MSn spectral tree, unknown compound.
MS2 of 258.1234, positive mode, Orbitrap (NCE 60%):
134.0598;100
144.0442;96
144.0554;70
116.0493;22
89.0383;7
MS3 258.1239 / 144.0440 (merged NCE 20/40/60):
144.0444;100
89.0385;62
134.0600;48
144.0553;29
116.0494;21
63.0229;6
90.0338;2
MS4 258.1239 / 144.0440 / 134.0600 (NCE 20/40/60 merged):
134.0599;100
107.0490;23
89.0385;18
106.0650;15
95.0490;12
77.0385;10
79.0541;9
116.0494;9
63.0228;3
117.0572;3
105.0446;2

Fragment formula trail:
C14H16N3O2+, minus C5H10N2O gives C9H6NO+
ADDUCT	[M+H]+
FORMULA	C14H15N3O2
SMILES	NC(=O)C1CCN(C(=O)c2ccc3[nH]ccc3c2)C1
